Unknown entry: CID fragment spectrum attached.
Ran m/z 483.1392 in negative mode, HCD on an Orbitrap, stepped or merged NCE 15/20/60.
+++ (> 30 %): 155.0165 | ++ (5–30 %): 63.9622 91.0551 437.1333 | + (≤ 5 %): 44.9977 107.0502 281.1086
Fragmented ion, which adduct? [M+HCOO]-. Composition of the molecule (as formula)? C24H23FN2O3S. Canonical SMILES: Cc1ccc(S(=O)(=O)N2CCCc3cc(NC(=O)Cc4ccc(F)cc4)ccc32)cc1.
